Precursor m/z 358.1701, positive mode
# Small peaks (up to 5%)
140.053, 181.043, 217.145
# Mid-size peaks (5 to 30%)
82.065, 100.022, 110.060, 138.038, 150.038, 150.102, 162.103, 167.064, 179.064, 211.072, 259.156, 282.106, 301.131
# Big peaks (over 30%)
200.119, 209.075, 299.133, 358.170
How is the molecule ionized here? [M+H]+. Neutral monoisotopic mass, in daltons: 357.1623. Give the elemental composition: C18H23N5OS. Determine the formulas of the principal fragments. 299.133 C16H19N4S+, 209.075 C10H13N2OS+, 200.119 C12H14N3+, 162.103 C9H12N3+, 110.060 C6H8NO+. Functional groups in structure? amide, pyrrolidine, thiazole, pyrimidine. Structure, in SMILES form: CC(=O)NC1(c2nc(C)cs2)CCN(c2ncnc3c2CCCC3)C1. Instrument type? Bruker timsTOF Pro 2. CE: 40 eV. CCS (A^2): 186.3.
